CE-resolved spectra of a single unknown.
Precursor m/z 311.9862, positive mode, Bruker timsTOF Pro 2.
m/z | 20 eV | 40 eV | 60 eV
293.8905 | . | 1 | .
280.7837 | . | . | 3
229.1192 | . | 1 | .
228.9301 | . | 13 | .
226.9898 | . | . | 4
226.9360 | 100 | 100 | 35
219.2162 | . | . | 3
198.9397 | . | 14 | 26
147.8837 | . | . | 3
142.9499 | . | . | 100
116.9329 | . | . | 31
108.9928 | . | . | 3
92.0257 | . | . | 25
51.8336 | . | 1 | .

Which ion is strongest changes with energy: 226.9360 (C8H4BrO3+) at the low end, 142.9499 (C5H4Br+) at the high end.
1. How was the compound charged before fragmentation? [M+H-H2O]+
2. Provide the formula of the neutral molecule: C12H12BrNO5
3. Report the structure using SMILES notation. c12c(Br)cc(C(=O)N(C)C(C)C(=O)O)cc1OCO2
